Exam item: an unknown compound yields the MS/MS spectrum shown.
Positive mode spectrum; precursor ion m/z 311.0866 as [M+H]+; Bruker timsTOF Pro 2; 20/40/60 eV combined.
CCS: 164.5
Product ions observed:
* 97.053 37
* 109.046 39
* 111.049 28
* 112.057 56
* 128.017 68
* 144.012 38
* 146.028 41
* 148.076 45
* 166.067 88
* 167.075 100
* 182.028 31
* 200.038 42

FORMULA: C14H15FN2O3S
SMILES: Cc1cc(CS(=O)C(C)C(=O)Nc2ccccc2F)no1
